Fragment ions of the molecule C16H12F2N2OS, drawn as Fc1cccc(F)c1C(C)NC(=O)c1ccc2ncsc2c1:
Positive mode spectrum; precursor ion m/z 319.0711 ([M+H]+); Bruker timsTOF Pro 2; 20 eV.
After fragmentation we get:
- big peaks (over 30%): 141.051 [C8H7F2+] 179.028 [C8H7N2OS+] 319.071 [C16H13F2N2OS+]
- mid-size peaks (5 to 30%): 136.022 [C7H6NS+] 162.001 [C8H4NOS+]
- small peaks (up to 5%): 181.024
